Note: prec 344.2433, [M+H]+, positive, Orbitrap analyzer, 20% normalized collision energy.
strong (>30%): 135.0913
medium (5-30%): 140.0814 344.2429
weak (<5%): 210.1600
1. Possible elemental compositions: C14H29F4N5 (+0.3 ppm), C19H37NS2 (-2.1 ppm), C19H29N5O (-3.5 ppm); 7 CHNOPSFCl formulas within 5 ppm
2. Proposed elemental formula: C19H29N5O
3. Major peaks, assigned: 210.1600 C11H20N3O+, 140.0814 C6H10N3O+, 135.0913 C8H11N2+
4. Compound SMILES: CCC(CC)n1nc(C)cc1C(=O)N(C)C1CCCc2c1cnn2C
